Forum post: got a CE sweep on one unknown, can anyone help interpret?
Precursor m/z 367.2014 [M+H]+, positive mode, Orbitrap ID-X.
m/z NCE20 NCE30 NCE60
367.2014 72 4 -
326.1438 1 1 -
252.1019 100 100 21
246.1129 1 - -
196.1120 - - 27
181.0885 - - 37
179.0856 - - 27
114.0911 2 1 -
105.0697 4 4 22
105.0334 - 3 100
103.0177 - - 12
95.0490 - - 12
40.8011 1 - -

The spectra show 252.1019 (C16H14NO2+) as the strongest signal at low energy, with 105.0334 (C7H5O+) taking its place at high energy.
Determine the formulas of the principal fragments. 252.1019 C16H14NO2+; 196.1120 C14H14N+; 181.0885 C13H11N+; 105.0697 C8H9+; 105.0334 C7H5O+; 103.0177 C7H3O+; 95.0490 C6H7O+. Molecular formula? C22H26N2O3. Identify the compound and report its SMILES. COCC1CCN(C(=O)c2ccc(C(=O)NCc3cccc(C)c3)cc2)C1.
